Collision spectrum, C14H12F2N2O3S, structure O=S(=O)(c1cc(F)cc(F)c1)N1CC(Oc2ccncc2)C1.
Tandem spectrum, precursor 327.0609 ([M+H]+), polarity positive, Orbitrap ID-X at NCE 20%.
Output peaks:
ABUNDANT (> 30 %) at m/z 232.0237, 327.0604.
LESS ABUNDANT (5–30 %) at m/z 176.9816, 272.0187.
LOW ABUNDANCE (≤ 5 %) at m/z 54.0338, 96.0442, 160.9866.
